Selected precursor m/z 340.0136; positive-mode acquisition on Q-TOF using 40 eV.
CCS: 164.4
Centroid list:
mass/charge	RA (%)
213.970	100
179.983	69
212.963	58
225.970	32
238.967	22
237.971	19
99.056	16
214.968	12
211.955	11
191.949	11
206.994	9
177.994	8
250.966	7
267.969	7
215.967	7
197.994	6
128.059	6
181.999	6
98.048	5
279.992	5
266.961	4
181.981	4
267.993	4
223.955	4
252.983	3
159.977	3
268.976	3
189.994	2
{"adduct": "[M+H]+", "formula": "C11H9ClF3N3O2S", "smiles": "COCc1nc(CSc2ncc(C(F)(F)F)cc2Cl)no1"}
